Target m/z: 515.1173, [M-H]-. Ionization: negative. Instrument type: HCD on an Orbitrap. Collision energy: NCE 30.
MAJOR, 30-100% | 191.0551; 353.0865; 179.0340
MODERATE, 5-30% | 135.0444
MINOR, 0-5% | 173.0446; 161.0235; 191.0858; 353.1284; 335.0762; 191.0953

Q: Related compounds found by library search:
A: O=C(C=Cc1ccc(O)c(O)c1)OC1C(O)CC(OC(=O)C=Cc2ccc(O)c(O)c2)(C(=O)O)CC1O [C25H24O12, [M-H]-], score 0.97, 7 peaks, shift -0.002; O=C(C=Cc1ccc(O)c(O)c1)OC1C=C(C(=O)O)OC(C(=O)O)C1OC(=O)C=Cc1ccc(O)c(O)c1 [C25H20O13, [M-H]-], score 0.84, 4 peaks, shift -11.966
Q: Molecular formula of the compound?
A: C25H24O12
Q: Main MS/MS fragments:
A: 353.0865 C16H17O9-; 191.0551 C7H11O6-; 179.0340 C9H7O4-; 173.0446 C7H9O5-; 161.0235 C9H5O3-; 135.0444 C8H7O2-
Q: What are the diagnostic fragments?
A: 191.0551 = quinate, 179.0340 = caffeate
Q: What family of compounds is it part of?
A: Organooxygen compounds / Alcohols and polyols
Q: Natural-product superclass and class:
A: Shikimates and Phenylpropanoids > Phenylpropanoids (C6-C3) > Cinnamic acids and derivatives
Q: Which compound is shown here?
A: Dicaffeoylquinic acid
Q: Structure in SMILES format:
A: O=C(C=Cc1ccc(O)c(O)c1)OC1CC(O)(C(=O)O)CC(OC(=O)C=Cc2ccc(O)c(O)c2)C1O
Q: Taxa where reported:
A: Ipomoea batatas, Solidago canadensis, Pyrus communis, Phagnalon rupestre, among others
